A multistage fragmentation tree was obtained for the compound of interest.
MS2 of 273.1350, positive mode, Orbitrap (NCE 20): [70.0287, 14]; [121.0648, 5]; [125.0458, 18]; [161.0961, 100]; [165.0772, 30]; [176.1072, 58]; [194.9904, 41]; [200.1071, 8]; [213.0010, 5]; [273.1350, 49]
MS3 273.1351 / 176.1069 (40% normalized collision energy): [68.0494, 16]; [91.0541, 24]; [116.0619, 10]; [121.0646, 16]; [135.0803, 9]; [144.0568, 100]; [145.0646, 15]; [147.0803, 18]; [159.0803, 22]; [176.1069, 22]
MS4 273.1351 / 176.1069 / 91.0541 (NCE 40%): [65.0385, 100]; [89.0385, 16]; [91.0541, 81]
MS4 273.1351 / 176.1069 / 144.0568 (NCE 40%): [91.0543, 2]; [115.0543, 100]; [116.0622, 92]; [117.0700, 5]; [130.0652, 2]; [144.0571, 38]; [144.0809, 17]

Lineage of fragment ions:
C14H17N4O2+, minus C3H3N3O gives C11H14NO+, minus C4H7NO gives C7H7+
C14H17N4O2+, minus C3H3N3O gives C11H14NO+, minus CH6N gives C10H8O+
ADDUCT: [M+H]+
FORMULA: C14H16N4O2
SMILES: COc1ccc(C2CCN(C(=O)c3cn[nH]n3)C2)cc1
NAME: 4-[3-(4-methoxyphenyl)pyrrolidine-1-carbonyl]-1H-1,2,3-triazole
